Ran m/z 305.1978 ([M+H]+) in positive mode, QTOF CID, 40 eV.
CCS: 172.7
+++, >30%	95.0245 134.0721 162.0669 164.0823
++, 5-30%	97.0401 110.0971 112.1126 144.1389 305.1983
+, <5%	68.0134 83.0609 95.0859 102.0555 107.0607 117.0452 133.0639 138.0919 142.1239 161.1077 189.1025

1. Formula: C16H24N4O2
2. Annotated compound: 2-cyclopropyl-5-[3-(methoxymethyl)azepane-1-carbonyl]pyrimidin-4-amine
3. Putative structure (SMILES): C1C(COC)CCCCN1C(=O)c1cnc(C2CC2)nc1N
